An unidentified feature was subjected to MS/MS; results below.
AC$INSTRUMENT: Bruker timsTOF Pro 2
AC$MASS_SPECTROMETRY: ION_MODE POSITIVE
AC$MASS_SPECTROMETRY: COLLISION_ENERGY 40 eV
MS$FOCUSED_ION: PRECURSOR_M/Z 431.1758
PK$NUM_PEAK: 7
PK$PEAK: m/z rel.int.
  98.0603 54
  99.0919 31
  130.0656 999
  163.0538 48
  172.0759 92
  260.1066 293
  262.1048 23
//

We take [M+H]+, so the intact neutral weighs 431.1758 - 1.0073 = 430.1685 Da.
With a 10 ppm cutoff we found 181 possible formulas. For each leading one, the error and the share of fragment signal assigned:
C14H23F5N8S -0.3 ppm, 100%
C16H21F3N8O3 -0.8 ppm, 100%
C14H26N10O2S2 +0.8 ppm, 100%
C21H23F5N2O2 +1.3 ppm, 100%
C21H26N4O4S +2.4 ppm, 100%
Coverage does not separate C21H26N4O4S from C14H23F5N8S; the formula is C21H26N4O4S (+2.4 ppm, RDBE 11).
Explained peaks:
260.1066 C10H18N3O3S+, loss of C11H9NO
172.0759 C11H10NO+, loss of C10H17N3O3S
163.0538 C5H11N2O2S+, loss of C16H16N2O2
130.0656 C9H8N+, loss of C12H19N3O4S; indolylmethyl (quinolinium)
99.0919 C5H11N2+, loss of C16H16N2O4S
98.0603 C5H8NO+, loss of C16H19N3O3S
Interpreted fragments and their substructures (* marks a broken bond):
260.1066 *N1CCCN(S(=O)(=O)c2c(C)noc2C)CC1
172.0759 *C(=O)CCc1c[nH]c2ccccc12
163.0538 *N1CCCN(S(*)(=O)=O)CC1
130.0656 *Cc1c[nH]c2ccccc12
Assigned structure Cc1noc(C)c1S(=O)(=O)N1CCCN(C(=O)CCc2c[nH]c3ccccc23)CC1; molecular formula C21H26N4O4S.
